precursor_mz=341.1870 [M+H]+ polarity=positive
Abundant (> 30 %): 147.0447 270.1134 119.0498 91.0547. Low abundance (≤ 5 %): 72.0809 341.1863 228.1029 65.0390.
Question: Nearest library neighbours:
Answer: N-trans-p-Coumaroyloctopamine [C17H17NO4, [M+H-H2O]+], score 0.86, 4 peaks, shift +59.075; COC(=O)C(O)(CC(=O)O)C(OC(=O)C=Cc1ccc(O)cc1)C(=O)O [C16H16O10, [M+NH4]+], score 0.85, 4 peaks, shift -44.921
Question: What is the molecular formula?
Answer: C20H24N2O3
Question: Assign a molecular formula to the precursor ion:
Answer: C20H25N2O3+
Question: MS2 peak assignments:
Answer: 270.1134 C16H16NO3+; 147.0447 C9H7O2+; 119.0498 C8H7O+; 91.0547 C7H7+
Question: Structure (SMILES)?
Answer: Cc1ccc(C(CNC(=O)c2ccc3c(c2)COC3)N2CCCC2)o1
Question: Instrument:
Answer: Bruker timsTOF Pro 2
Question: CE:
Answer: stepped 20/40/60 eV
Question: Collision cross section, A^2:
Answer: 187.5
